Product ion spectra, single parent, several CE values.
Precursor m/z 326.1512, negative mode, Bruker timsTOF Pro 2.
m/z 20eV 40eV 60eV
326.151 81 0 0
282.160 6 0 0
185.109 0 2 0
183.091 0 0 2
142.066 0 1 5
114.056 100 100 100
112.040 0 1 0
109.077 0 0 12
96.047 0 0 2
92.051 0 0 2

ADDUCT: [M-H]-
FRAGMENTS: 114.056 C5H8NO2-; 109.077 C6H9N2-
FORMULA: C18H21N3O3
SMILES: Cc1nn(-c2ccccc2)c(C)c1CC(=O)N1CCC(C(=O)O)C1
NAME: 1-[2-(3,5-dimethyl-1-phenyl-1H-pyrazol-4-yl)acetyl]pyrrolidine-3-carboxylic acid
